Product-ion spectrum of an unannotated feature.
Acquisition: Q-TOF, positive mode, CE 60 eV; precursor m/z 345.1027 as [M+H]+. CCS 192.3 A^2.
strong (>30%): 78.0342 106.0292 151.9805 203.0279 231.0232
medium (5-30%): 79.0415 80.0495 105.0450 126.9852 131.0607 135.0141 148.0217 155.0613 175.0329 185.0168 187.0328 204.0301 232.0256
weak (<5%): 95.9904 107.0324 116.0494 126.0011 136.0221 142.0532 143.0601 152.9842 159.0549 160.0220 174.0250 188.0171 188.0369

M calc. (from [M+H]+): 345.1027 - 1.0073 = 344.0954 Da
10 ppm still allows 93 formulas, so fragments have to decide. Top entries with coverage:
C12H15F2N6O2P -2.3 ppm, 81%
C16H16N4O3S +3.2 ppm, 98%
C12H16N4O8 -4.0 ppm, 93%
The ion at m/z 126.0011 discriminates the candidates: C16H16N4O3S gives C5H4NOS+, while C12H16N4O8 offers no subformula.
Consensus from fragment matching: C16H16N4O3S (+3.2 ppm error, RDBE 11).
The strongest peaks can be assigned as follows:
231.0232 C11H7N2O2S+, loss of C5H10N2O
203.0279 C10H7N2OS+, loss of C6H10N2O2
187.0328 C10H7N2S+, loss of C6H10N2O3
185.0168 C10H5N2S+, loss of C6H12N2O3
151.9805 C6H2NO2S+, loss of C10H15N3O
106.0292 C6H4NO+, loss of C10H13N3O2S
78.0342 C5H4N+, loss of C11H13N3O3S
Output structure O=C(CNC(=O)c1sccc1NC(=O)c1ccncc1)NC1CC1, formula C16H16N4O3S.
